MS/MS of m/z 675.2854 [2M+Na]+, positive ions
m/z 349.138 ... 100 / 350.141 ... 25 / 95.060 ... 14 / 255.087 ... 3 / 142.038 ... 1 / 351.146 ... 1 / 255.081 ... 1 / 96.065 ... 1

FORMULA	C16H18N6O2
FRAGMENTS	349.138 C16H18N6NaO2+, 95.060 C5H7N2+
SMILES	CN(Cc1cnn(C)c1)C(=O)CCc1nc(-c2ccccn2)no1
NAME	N-methyl-N-[(1-methyl-1H-pyrazol-4-yl)methyl]-3-[3-(pyridin-2-yl)-1,2,4-oxadiazol-5-yl]propanamide
INSTRUMENT	Bruker timsTOF Pro 2
COLLISION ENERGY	60 eV
CCS	238.9
